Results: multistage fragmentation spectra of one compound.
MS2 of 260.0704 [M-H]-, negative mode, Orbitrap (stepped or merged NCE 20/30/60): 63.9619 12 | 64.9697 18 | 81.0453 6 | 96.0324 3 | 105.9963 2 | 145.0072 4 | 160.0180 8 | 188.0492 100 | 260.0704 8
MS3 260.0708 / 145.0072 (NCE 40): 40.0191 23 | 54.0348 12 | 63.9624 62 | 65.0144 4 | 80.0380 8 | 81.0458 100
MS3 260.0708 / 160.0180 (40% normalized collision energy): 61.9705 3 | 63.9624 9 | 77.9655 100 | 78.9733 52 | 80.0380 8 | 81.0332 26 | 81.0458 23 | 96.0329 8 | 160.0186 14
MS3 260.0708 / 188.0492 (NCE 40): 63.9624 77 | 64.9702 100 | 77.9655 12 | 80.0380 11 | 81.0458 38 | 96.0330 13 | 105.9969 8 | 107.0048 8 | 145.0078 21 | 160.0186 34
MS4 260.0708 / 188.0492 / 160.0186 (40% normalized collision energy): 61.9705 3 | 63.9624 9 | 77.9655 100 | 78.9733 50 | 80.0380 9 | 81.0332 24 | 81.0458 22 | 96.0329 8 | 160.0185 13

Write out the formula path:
C9H14N3O4S-, minus C5H9NO2 gives C4H5N2O2S-
C9H14N3O4S-, minus C5H8O2 gives C4H6N3O2S-
C9H14N3O4S-, minus C3H4O2 gives C6H10N3O2S-, minus C2H4 gives C4H6N3O2S-
Q: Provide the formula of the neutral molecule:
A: C9H15N3O4S
Q: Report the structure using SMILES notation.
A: CCN(CCC(=O)O)S(=O)(=O)c1cn(C)cn1
